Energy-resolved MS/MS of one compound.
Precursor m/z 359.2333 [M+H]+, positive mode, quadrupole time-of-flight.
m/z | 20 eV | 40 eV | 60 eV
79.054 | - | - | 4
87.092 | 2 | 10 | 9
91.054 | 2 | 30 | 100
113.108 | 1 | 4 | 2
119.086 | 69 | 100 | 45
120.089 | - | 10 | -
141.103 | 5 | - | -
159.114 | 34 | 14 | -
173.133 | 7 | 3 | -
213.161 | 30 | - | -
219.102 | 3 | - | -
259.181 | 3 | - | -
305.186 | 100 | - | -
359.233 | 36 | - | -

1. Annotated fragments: 305.186 C17H25N2O3+; 213.161 C11H21N2O2+; 159.114 C7H15N2O2+; 119.086 C9H11+; 87.092 C4H11N2+
2. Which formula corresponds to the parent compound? C21H30N2O3
3. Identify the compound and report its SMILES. CC(OCC1CC1)C(=O)N1CCN(C(=O)C(C)(C)c2ccccc2)CC1
4. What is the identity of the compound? 2-(cyclopropylmethoxy)-1-[4-(2-methyl-2-phenylpropanoyl)piperazin-1-yl]propan-1-one
